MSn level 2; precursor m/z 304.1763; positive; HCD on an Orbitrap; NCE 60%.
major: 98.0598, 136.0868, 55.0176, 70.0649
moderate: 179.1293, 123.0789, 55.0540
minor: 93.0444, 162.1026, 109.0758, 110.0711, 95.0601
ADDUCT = [M+H]+
FORMULA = C15H21N5O2
GROUPS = amide, lactam, aniline nitrogen, piperazine, pyrimidine
SMILES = Cc1nccc(N2CCN(C(=O)C3CCCC(=O)N3)CC2)n1
